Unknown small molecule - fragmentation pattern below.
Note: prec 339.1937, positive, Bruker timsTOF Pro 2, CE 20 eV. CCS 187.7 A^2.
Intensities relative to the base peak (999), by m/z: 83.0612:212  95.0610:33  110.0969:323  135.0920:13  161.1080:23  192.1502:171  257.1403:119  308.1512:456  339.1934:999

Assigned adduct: [M+H]+. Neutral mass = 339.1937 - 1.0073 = 338.1864 Da.
Accurate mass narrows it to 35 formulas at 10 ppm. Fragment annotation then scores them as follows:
C10H24ClFN10 +1.9 ppm, 82%
C18H22N6O +2.7 ppm, 84%
C18H30N2S2 +4.1 ppm, 72%
best_formula=C18H22N6O ppm_error=+2.7 rdbe=11
Annotated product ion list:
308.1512 C17H18N5O+, loss of methylamine (CH5N)
257.1403 C14H17N4O+, loss of C4H6N2
192.1502 C11H18N3+, loss of C7H5N3O
110.0969 C7H12N+, loss of C11H11N5O
95.0610 C5H7N2+, loss of C13H16N4O
83.0612 C4H7N2+, loss of C14H16N4O
Explained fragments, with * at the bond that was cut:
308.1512 *CCCC(CNC(=O)c1ccc(C#N)cn1)C(*)c1cncn1C
257.1403 *C1C(CNC(=O)c2ccc(C#N)cn2)CCCN1C
192.1502 *CC1CCCN(C)C1c1cncn1C
110.0969 *CC1CCCN(C)C1*
Formula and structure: C18H22N6O; CN1CCCC(CNC(=O)c2ccc(C#N)cn2)C1c1cncn1C
